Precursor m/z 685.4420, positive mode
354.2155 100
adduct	[2M+Na]+
formula	C19H29N3O2
precursor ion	C38H58N6NaO4+
fragments	354.2155 C19H29N3NaO2+
rdbe	7
instrument	Bruker timsTOF Pro 2
collision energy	40 eV
ccs	267.5
